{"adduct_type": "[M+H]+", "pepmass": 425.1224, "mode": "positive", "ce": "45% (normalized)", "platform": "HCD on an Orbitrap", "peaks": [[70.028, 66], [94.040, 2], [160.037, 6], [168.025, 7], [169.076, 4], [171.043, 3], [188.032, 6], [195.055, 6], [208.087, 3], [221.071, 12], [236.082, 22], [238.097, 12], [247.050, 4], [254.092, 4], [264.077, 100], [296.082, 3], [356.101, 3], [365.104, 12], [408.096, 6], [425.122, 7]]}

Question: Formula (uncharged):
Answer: C22H15F3N4O2
Question: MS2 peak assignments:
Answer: 408.096 C22H13F3N3O2+; 365.104 C22H13N4O2+; 264.077 C15H10N3O2+; 238.097 C14H12N3O+; 236.082 C14H10N3O+; 221.071 C14H9N2O+; 188.032 C8H5F3NO+; 168.025 C8H4F2NO+
Question: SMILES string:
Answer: Nc1nccc(Oc2ccc3c(C(=O)Nc4cccc(C(F)(F)F)c4)cccc3c2)n1
